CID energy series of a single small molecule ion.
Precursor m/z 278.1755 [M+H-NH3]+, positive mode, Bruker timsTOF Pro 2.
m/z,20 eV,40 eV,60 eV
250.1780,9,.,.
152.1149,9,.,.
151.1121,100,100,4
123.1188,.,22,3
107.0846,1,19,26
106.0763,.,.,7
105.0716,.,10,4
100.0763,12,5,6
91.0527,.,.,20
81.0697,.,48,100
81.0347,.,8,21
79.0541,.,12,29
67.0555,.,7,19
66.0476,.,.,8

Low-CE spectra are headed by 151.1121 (C10H15O+); high-CE spectra are headed by 81.0697 (C6H9+).
1. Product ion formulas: 151.1121 C10H15O+, 123.1188 C9H15+, 107.0846 C8H11+, 100.0763 C5H10NO+, 81.0697 C6H9+, 81.0347 C5H5O+, 79.0541 C6H7+, 67.0555 C5H7+
2. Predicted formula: C16H26N2O3
3. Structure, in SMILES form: COC1CC(C(N)=O)N(C(=O)C=C2CCC(C)(C)CC2)C1
